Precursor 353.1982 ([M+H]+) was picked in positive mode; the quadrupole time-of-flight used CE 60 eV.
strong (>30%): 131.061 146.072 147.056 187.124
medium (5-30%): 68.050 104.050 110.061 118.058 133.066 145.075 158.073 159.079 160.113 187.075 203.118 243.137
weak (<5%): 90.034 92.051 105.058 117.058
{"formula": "C20H24N4O2", "smiles": "Cc1noc(C)c1CCc1nc(-c2ccc(N3CCCCC3)cc2)no1"}
